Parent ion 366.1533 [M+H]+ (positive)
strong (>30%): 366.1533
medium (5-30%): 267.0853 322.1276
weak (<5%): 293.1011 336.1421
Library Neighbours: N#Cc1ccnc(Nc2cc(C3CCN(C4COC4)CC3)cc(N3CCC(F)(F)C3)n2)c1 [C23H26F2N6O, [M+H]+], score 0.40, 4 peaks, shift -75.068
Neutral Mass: 365.1463
Formula: C17H18F3N5O
Fragments: 322.1276 C15H15F3N5+; 293.1011 C14H12F3N4+; 267.0853 C12H10F3N4+
Groups: tertiary amine, pyridine, piperazine, pyrimidine, trifluoromethyl
Smiles: FC(F)(F)c1cc(N2CCN(C3COC3)CC2)nc(-c2cccnc2)n1
Instrument: Orbitrap ID-X
Collision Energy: 20% (normalized)
